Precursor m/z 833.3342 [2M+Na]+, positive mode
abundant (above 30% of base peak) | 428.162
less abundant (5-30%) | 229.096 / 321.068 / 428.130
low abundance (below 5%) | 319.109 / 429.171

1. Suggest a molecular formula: C20H27N3O4S
2. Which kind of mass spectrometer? Bruker timsTOF Pro 2
3. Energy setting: 60 eV
4. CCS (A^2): 283.0
